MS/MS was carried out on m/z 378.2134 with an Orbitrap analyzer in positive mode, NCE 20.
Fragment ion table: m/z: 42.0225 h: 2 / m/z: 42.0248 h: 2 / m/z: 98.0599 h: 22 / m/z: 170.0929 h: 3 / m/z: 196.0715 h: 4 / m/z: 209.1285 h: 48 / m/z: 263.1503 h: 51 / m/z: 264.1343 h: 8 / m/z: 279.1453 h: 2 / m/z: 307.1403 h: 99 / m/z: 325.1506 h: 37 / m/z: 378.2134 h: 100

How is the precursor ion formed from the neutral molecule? [M+H]+
What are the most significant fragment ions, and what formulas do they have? 307.1403 C14H19N4O4+, 264.1343 C13H18N3O3+, 263.1503 C13H19N4O2+, 209.1285 C11H17N2O2+, 98.0599 C5H8NO+
What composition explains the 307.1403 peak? C14H19N4O4+
Observed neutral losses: C4H9N (pyrrolidine) to 307.1403
Elemental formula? C18H27N5O4
Structure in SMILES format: O=C(C1CCN(C(=O)N2CCCC2)CC1)N1CCC(c2n[nH]c(=O)o2)CC1
